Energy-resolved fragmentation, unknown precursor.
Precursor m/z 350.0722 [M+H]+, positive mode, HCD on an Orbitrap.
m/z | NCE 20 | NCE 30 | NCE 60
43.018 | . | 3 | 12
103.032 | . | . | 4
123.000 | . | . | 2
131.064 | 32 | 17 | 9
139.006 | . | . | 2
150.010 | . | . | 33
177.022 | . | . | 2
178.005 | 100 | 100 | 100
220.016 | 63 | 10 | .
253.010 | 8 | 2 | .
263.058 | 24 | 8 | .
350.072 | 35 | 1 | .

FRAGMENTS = 263.058 C13H12ClN2O2+; 220.016 C11H7ClNO2+; 178.005 C9H5ClNO+; 150.010 C8H5ClN+; 131.064 C5H11N2S+
FORMULA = C16H16ClN3O2S
SMILES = CCSC1=NCCN1C(=O)c1c(-c2ccccc2Cl)noc1C
